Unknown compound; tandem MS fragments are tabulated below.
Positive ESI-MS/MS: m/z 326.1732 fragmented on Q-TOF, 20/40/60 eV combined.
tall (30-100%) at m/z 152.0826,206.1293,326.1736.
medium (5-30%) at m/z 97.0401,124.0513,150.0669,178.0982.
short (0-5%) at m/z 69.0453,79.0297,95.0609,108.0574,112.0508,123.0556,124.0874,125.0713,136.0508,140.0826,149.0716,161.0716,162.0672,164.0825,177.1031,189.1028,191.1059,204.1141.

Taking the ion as [M+H]+, the neutral mass is 326.1732 - 1.0073 = 325.1659 Da.
Candidates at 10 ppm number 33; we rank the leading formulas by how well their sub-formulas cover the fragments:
C13H20FN7O2 -1.0 ppm, 100%
C16H19N7O +2.5 ppm, 100%
C14H24N5O2P -2.6 ppm, 100%
C15H24ClN5O -3.1 ppm, 100%
C15H23N3O5 +6.6 ppm, 100%
Equally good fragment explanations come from C16H19N7O and C15H23N3O5. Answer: C16H19N7O, with +2.5 ppm error and RDBE 11.
How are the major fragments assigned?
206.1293 C11H16N3O+, loss of C5H4N4
178.0982 C9H12N3O+, loss of C7H8N4
152.0826 C7H10N3O+, loss of C9H10N4
150.0669 C7H8N3O+, loss of C9H12N4
124.0513 C5H6N3O+, loss of C11H14N4
The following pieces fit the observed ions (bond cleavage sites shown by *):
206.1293 *C1CCN(c2nccn(CC)c2=O)CC1
Taken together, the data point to CCn1ccnc(N2CCC(Nc3cnc(C#N)cn3)CC2)c1=O (C16H19N7O).
